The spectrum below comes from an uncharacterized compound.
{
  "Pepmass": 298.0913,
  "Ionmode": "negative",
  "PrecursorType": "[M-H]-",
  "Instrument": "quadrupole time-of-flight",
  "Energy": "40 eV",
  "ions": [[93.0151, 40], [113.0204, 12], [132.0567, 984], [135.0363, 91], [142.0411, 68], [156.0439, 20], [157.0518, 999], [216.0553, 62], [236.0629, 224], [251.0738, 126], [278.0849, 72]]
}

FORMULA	C15H11F2N5
SMILES	NC1=Nc2nc3ccccc3n2C(c2ccc(F)cc2F)N1
NAME	13-(2,4-difluorophenyl)-1,8,10,12-tetraazatricyclo[7.4.0.0,2,7]trideca-2,4,6,8,10-pentaen-11-amine
